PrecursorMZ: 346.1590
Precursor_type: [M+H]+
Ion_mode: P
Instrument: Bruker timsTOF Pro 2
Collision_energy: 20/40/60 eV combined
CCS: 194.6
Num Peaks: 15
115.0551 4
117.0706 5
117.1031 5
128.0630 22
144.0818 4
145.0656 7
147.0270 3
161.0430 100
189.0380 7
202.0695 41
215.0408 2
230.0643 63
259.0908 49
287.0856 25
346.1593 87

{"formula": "C18H23N3O2S", "smiles": "Cc1ccc(-c2nc(C)sc2CC(=O)NCC(=O)NC(C)C)cc1", "name": "2-{2-[2-methyl-4-(4-methylphenyl)-1,3-thiazol-5-yl]acetamido}-N-(propan-2-yl)acetamide"}
